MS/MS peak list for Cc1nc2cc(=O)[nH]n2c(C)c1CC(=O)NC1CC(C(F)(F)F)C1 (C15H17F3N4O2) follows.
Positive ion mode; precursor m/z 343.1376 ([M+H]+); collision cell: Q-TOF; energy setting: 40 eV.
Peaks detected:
124.0510 | 0.03; 148.0876 | 0.04; 149.0951 | 0.05; 176.0825 | 1.00; 204.0774 | 0.28; 247.1199 | 0.10; 343.1382 | 0.26
CCS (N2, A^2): 183.3
